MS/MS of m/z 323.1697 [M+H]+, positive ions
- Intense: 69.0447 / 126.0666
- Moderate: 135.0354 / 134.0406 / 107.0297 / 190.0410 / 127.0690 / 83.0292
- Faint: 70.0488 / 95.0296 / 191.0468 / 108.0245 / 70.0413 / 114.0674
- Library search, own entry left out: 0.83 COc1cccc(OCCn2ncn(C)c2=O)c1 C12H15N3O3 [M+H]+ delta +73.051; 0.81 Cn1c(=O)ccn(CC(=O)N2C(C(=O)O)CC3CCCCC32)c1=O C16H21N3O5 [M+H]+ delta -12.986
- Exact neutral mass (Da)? 322.1617
- Candidate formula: C13H21F3N4O2
- SMILES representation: Cc1nn(CC(=O)N(CC(C)(C)C)CC(F)(F)F)c(=O)n1C
- Which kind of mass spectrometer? Bruker timsTOF Pro 2
- Which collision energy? 60 eV
- CCS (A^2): 170.1
